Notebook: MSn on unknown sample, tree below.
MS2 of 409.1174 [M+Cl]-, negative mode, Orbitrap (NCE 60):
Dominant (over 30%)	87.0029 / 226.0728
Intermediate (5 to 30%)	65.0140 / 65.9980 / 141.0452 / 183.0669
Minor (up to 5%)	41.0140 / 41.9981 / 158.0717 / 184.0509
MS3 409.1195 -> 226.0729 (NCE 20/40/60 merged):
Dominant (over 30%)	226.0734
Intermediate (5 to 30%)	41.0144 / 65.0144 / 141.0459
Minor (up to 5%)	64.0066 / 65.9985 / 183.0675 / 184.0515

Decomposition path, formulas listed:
C20H18ClN6O2- -(C9H10ClNO)-> C11H8N5O-
formula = C20H18N6O2
smiles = NC(=O)CC(Nc1nc2c(cnn2-c2ccccc2)c(=O)[nH]1)c1ccccc1
